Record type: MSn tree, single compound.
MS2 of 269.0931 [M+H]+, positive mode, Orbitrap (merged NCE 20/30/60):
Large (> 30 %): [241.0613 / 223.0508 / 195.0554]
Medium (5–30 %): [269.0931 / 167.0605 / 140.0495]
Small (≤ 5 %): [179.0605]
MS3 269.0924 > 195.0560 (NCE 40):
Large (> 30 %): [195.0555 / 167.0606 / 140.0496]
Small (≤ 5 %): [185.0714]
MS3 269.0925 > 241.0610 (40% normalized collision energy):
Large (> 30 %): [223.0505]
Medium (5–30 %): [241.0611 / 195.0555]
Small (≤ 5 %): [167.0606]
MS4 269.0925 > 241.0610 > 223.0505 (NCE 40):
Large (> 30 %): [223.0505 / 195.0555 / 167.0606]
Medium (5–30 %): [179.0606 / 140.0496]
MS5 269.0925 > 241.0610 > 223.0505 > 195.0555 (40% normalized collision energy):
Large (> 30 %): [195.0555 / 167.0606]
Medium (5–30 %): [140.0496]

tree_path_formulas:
C15H13N2O3+ -(C3H6O2)-> C12H7N2O+
C15H13N2O3+ -(C2H4)-> C13H9N2O3+ -(H2O)-> C13H7N2O2+ -(CO)-> C12H7N2O+
{"formula": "C15H12N2O3", "smiles": "CCOC(=O)c1c[nH]c2c(ccc3cccnc32)c1=O"}
